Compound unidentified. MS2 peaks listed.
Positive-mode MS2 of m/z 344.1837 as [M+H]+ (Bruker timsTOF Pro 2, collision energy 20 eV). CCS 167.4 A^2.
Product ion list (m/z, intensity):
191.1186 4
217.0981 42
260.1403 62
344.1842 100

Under [M+H]+, neutral M equals 344.1837 - 1.0073 = 343.1764 Da.
Candidates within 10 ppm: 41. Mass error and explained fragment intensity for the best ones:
C11H24F3N7S -0.5 ppm, 100%
C13H22FN7O3 -1.1 ppm, 100%
C16H21N7O2 +2.2 ppm, 100%
Tie-break: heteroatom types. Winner C16H21N7O2 (+2.2 ppm, RDBE 10); runner-up C11H24F3N7S needs more element kinds.
Subformula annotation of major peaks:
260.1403 C14H18N3O2+, loss of C2H4N4
217.0981 C12H13N2O2+, loss of C4H9N5
191.1186 C11H15N2O+, loss of C5H7N5O
Cleavage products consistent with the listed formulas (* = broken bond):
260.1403 *C(C)NC(=O)N1CC2CC(C1)c1cccc(=O)n1C2
217.0981 *C(=O)N1CC2CC(C1)c1cccc(=O)n1C2
191.1186 *N1CC2CC(C1)c1cccc(=O)n1C2
With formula C16H21N7O2, the structure that explains the spectrum is CC(NC(=O)N1CC2CC(C1)c1cccc(=O)n1C2)c1nnnn1C.
